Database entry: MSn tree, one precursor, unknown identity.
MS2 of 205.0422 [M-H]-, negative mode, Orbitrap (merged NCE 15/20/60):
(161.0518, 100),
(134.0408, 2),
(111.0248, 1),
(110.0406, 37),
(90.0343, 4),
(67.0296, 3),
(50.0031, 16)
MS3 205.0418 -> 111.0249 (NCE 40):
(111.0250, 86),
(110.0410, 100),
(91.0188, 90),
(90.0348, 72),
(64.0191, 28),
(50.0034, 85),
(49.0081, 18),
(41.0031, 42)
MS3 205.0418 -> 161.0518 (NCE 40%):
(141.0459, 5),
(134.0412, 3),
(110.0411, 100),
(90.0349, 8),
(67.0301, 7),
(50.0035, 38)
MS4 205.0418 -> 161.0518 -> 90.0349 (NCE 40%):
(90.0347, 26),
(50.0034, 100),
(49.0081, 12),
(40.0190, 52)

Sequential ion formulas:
C10H6FN2O2- -(CO2)-> C9H6FN2-
formula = C10H7FN2O2
smiles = O=C(O)c1cncn1-c1ccc(F)cc1
